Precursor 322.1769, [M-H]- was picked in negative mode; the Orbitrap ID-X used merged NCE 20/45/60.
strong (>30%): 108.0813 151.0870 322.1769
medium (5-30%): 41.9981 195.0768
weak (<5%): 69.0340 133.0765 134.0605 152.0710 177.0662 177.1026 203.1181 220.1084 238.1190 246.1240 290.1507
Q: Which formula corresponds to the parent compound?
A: C16H25N3O4
Q: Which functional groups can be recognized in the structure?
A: amide; methoxy; morpholine
Q: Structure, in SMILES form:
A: CCc1c(C(=O)N2CCOCC2CCOC)[nH]c(C)c1C(N)=O
